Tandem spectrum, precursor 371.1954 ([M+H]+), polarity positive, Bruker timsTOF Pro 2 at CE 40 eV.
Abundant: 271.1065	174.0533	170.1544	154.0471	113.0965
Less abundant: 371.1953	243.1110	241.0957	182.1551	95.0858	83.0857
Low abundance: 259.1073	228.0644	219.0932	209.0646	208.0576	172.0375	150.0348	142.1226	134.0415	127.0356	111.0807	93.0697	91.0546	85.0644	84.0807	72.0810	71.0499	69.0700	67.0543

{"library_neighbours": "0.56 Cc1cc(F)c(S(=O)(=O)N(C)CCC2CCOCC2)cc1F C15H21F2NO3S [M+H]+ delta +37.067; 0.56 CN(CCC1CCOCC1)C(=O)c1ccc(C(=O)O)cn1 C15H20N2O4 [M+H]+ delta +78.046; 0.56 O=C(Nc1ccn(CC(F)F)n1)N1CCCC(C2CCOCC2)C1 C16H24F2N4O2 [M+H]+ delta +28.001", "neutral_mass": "370.1868", "formula": "C19H25F3N2O2", "fragments": "271.1065 C13H14F3N2O+, 174.0533 C8H7F3N+, 170.1544 C10H20NO+, 113.0965 C7H13O+, 95.0858 C7H11+", "groups": "lactam; tertiary amine; benzene ring; trifluoromethyl", "smiles": "CN(CCC1CCOCC1)C1CCN(c2ccccc2C(F)(F)F)C1=O"}
